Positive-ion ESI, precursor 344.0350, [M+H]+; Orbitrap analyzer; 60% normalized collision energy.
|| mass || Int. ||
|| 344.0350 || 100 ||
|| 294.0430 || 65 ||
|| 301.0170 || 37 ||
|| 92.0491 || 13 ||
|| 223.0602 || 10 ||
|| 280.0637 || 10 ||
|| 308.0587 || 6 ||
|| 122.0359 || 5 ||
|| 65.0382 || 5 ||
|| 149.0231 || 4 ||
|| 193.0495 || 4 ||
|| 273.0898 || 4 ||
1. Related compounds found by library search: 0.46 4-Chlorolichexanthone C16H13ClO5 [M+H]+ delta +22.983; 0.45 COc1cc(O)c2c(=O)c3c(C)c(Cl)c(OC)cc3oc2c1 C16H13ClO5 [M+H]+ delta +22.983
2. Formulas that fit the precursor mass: C16H5N7OS (+0.3 ppm), C17H11Cl2N3O (-0.6 ppm), C15H15ClFNOS2 (+2.8 ppm), C11H9N3O10 (-3.1 ppm); 57 CHNOPSFCl formulas within 5 ppm
3. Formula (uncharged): C17H11Cl2N3O
4. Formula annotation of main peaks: 308.0587 C17H11ClN3O+, 294.0430 C16H9ClN3O+, 280.0637 C16H11ClN3+, 273.0898 C17H11N3O+
5. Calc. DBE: 13
6. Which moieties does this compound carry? benzene ring, pyridine, imidazole, aryl chloride
7. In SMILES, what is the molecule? Cn1c(=O)c(-c2nc3ccccc3[nH]2)c(Cl)c2cc(Cl)ccc21
8. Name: 3-(1H-benzimidazol-2-yl)-4,6-dichloro-1-methyl-2(1H)-quinolinone
